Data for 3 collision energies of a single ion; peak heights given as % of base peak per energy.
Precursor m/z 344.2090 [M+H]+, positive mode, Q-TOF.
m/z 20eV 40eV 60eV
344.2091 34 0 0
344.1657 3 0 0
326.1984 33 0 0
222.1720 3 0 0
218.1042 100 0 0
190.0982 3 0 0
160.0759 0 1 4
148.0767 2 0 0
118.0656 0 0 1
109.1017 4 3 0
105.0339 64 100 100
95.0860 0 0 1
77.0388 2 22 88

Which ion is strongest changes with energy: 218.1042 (C10H12N5O+) at the low end, 105.0339 (C7H5O+) at the high end.
1. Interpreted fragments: 326.1984 C18H24N5O+; 218.1042 C10H12N5O+; 105.0339 C7H5O+; 77.0388 C6H5+
2. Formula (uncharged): C18H25N5O2
3. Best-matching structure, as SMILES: C1CC(O)(Cn2nnc(CN(C)C(=O)c3ccccc3)n2)CCC1C
